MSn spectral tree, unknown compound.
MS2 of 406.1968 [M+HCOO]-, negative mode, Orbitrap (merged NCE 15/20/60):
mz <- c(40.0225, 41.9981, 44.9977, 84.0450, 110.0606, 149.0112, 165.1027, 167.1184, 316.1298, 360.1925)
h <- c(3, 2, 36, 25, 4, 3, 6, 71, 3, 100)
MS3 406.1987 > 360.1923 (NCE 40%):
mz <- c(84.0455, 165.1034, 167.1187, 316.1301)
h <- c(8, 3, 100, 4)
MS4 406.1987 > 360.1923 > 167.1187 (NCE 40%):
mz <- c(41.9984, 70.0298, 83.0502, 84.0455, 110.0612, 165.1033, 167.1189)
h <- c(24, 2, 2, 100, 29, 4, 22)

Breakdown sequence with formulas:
C20H28N3O6- -(CH2O2)-> C19H26N3O4- -(C10H11NO3)-> C9H15N2O-
So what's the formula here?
C19H27N3O4
SMILES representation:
CCOc1cc(NC(=O)N2CCC(NC(=O)C3CC3)CC2)ccc1OC
